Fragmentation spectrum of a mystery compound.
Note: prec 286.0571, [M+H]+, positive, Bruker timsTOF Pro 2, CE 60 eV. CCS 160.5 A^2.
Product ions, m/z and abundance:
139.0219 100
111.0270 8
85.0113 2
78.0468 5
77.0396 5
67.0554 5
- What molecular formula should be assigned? C12H15NO3S2
- Structural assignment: Cc1cc(C(=O)NC2(C(=O)O)CCSC2)sc1C
